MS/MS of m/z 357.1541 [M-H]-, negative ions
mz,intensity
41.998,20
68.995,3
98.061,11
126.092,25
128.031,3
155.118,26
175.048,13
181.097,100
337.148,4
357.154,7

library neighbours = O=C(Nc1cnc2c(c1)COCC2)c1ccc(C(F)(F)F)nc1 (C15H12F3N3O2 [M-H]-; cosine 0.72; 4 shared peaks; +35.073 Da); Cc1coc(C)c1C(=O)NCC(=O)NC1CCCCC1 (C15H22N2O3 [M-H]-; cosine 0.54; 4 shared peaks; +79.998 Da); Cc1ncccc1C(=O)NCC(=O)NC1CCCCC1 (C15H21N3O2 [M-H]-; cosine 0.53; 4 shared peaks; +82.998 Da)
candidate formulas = C16H21F3N4O2 (-0.8 ppm), C19H28F2S2 (+3.7 ppm), C13H31ClN4OS2 (-3.9 ppm); 35 CHNOPSFCl formulas within 5 ppm
formula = C16H21F3N4O2
fragments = 337.148 C16H19F2N4O2-, 181.097 C9H13N2O2-, 175.048 C7H6F3N2-, 155.118 C8H15N2O-, 126.092 C7H12NO-, 98.061 C5H8NO-, 68.995 CF3-, 41.998 CNO-
smiles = FC(F)(F)c1ccncc1CNC(=O)NCC1(C(=O)NCC)CCC1
name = N-ethyl-1-{[({[4-(trifluoromethyl)pyridin-3-yl]methyl}carbamoyl)amino]methyl}cyclobutane-1-carboxamide
instrument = Orbitrap ID-X
collision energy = merged NCE 15/20/60
